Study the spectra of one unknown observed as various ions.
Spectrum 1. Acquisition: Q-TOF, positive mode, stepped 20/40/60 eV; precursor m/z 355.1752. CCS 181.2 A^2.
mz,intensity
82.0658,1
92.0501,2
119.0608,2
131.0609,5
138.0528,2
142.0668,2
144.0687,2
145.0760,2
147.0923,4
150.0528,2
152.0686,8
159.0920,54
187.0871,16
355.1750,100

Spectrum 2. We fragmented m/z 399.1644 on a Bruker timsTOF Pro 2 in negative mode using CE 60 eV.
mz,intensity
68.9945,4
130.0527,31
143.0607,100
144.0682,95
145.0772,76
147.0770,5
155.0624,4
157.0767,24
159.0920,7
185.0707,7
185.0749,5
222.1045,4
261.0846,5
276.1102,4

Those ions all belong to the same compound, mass 354.1679 from 355.1752 as [M+H]+; 354.1662 from 399.1644 as [M+HCOO]-.
{"formula": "C17H21F3N4O", "fragments": "from the [M+HCOO]- precursor, 185.0707 C11H9N2O-, 159.0920 C10H11N2-, 157.0767 C10H9N2-, 145.0772 C9H9N2-, 143.0607 C9H7N2-", "smiles": "CCc1nc2ccccc2n1CC(=O)N1CC(N)CCC1C(F)(F)F"}
